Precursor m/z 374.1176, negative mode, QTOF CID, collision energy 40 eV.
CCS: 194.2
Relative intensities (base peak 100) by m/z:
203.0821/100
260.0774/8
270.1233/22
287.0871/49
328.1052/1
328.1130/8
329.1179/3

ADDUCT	[M+HCOO]-
FORMULA	C17H19N3O2S
PRECURSOR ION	C18H20N3O4S-
NEUTRAL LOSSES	CH2O2 (formic acid from the adduct) to 328.1130
SMILES	Cc1nc(C)c(CNC(=O)c2cccc(N3CCCC3=O)c2)s1
